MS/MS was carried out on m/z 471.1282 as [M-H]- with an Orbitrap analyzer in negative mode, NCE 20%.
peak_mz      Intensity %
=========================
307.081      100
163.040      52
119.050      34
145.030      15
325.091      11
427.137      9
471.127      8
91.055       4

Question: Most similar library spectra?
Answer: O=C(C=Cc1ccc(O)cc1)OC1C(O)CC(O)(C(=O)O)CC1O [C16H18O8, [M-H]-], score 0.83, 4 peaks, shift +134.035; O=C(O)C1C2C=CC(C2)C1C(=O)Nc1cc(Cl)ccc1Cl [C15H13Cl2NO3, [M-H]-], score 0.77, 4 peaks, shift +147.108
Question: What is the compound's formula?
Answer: C24H24O10
Question: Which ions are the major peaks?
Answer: 325.091 C15H17O8-; 307.081 C15H15O7-; 119.050 C8H7O-
Question: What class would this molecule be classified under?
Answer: Lipids and lipid-like molecules > Fatty Acyls > Fatty acyl glycosides
Question: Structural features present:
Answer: carboxylic acid, ester, phenol, alcohol, glycoside, benzene ring
Question: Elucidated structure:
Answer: O=C(C=Cc1ccc(O)cc1)OCC1OC(OC(=Cc2ccccc2)C(=O)O)C(O)C(O)C1O
